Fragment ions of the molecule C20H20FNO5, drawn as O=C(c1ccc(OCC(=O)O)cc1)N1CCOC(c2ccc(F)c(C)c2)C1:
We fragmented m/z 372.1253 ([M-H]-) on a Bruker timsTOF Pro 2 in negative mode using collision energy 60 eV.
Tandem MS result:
(164.0875; 100); (93.0349; 93); (92.0266; 83); (314.1201; 43); (120.0206; 19); (109.0460; 17); (121.0284; 14); (132.0446; 13); (148.0553; 9); (118.0291; 9); (162.0716; 8); (176.0701; 6); (148.0388; 6); (91.0192; 6); (151.0557; 4); (119.0497; 4)
